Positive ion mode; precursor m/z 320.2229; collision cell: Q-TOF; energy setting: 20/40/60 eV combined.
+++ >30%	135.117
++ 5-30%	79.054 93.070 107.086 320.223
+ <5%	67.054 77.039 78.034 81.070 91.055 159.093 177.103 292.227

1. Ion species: [M+H]+
2. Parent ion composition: C19H30NO3+
3. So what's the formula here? C19H29NO3
4. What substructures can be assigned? ester; amide; piperidine
5. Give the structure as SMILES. C1C2CC3CC1CC(C(=O)N1CCC(C(=O)OCC)CC1)(C2)C3
